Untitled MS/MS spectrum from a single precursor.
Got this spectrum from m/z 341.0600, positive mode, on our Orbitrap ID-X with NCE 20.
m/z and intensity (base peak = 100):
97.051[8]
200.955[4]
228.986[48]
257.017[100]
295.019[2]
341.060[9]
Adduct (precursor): [M+H]+
From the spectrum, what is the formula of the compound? C13H17BrN4O2
What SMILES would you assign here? CCOc1cc(CNc2ncn[nH]2)cc(Br)c1OCC
